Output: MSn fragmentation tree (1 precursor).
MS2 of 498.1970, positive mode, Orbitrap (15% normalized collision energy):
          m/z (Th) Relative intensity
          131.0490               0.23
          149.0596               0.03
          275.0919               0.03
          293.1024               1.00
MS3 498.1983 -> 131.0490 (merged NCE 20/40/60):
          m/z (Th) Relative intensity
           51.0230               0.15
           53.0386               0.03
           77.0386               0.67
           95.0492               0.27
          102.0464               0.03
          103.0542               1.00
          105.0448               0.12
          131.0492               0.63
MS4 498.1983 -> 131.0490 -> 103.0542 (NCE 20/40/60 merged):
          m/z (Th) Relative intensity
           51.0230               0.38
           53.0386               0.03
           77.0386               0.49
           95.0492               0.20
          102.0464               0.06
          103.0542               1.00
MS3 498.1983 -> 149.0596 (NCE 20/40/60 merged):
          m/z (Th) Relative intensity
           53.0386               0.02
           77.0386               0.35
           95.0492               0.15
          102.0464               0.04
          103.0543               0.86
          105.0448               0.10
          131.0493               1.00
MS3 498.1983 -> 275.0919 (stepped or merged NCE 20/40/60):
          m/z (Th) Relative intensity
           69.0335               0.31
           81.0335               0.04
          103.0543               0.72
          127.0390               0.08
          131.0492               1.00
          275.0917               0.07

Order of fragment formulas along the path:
C23H32NO11+ -(C14H25NO10)-> C9H7O+ -(CO)-> C8H7+
C23H32NO11+ -(C14H23NO9)-> C9H9O2+
C23H32NO11+ -(C8H17NO6)-> C15H15O5+
1. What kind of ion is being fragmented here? [M+NH4]+
2. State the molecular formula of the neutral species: C23H28O11
3. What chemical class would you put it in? Lipids and lipid-like molecules > Fatty Acyls > Fatty acyl glycosides
4. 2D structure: COC(=O)C1=CC(O)C(O)C(OC2OC(CO)C(O)C(O)C2OC(=O)C=Cc2ccccc2)C1
